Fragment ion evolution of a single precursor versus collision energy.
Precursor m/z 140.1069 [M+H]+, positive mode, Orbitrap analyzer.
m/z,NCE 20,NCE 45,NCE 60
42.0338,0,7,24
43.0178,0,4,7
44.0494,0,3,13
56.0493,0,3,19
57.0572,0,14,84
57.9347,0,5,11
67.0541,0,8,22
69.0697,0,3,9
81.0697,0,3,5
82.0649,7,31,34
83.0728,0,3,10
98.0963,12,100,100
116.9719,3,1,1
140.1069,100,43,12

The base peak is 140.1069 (C8H14NO+) when the collision energy is low and 98.0963 (C6H12N+) when it is high.
Main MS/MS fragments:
98.0963 C6H12N+, 83.0728 C5H9N+, 82.0649 C5H8N+, 67.0541 C5H7+, 57.0572 C3H7N+, 56.0493 C3H6N+, 44.0494 C2H6N+, 42.0338 C2H4N+
State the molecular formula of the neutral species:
C8H13NO
To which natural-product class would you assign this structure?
Alkaloids > Lysine alkaloids
Library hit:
(1R,5S)-8-methyl-8-azabicyclo[3.2.1]octan-3-one
Output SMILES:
CN1C2CCC1CC(=O)C2
